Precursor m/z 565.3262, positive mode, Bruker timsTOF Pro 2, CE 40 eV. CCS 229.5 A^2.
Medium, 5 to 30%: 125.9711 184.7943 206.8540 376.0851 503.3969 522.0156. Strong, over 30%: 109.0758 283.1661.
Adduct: [2M+H]+
Neutral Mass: 282.1593
Formula: C15H18N6
Precursor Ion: C30H37N12+
Fragments: 283.1661 C15H19N6+; 109.0758 C6H9N2+
Name: N-[(3,5-dimethyl-1H-pyrazol-4-yl)methyl]-3-(1-methyl-1H-1,2,4-triazol-3-yl)aniline
Smiles: c1(-c2cccc(NCc3c(C)n[nH]c3C)c2)ncn(C)n1
